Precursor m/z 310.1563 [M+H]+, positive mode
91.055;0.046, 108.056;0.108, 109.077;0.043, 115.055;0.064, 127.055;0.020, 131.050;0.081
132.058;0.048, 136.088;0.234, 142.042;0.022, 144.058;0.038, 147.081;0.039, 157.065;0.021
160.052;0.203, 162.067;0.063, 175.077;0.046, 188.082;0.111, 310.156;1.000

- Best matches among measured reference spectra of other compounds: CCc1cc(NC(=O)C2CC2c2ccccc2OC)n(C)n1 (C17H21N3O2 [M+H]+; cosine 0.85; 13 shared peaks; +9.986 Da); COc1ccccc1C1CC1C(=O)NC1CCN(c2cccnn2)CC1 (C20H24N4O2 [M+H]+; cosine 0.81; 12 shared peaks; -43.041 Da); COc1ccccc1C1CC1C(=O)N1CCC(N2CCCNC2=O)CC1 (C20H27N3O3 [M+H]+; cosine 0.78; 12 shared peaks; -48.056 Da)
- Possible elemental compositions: C16H24NO3P (-1.2 ppm), C12H21F2N3O4 (-3.2 ppm), C10H24ClN7S (-3.9 ppm), C18H19N3O2 (+4.2 ppm), C11H16FN9O (+9.2 ppm); 26 CHNOPSFCl formulas within 10 ppm
- Which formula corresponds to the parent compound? C18H19N3O2
- Precursor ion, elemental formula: C18H20N3O2+
- Main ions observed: 188.082 C10H10N3O+; 162.067 C8H8N3O+; 160.052 C8H6N3O+; 136.088 C7H10N3+; 132.058 C7H6N3+; 131.050 C9H7O+; 115.055 C9H7+; 108.056 C5H6N3+
- Tentative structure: COc1cccc(C2CC2C(=O)Nc2cnc(C3CC3)nc2)c1
- Record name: N-(2-cyclopropylpyrimidin-5-yl)-2-(3-methoxyphenyl)cyclopropane-1-carboxamide
- Instrument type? Bruker timsTOF Pro 2
- Which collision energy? 20/40/60 eV combined
- Collision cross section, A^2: 188.0
